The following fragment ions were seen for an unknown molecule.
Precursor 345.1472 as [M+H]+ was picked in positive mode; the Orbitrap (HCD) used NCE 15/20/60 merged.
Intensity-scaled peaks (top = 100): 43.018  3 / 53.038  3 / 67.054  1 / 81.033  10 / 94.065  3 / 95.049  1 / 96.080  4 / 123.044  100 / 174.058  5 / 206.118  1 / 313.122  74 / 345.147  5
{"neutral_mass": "344.1406", "precursor_ion": "C15H25N2O5S+", "fragments": "313.122 C14H21N2O4S+, 174.058 C7H12NO2S+, 123.044 C7H7O2+, 96.080 C6H10N+, 81.033 C5H5O+, 43.018 C2H3O+", "neutral_losses": "CH4O (methanol) to 313.122", "formula": "C15H24N2O5S", "rdbe": "5", "groups": "amide, methoxy, sulfonamide, piperidine, furan", "smiles": "COC1(CNC(=O)c2cc(C)oc2C)CCN(S(C)(=O)=O)CC1"}
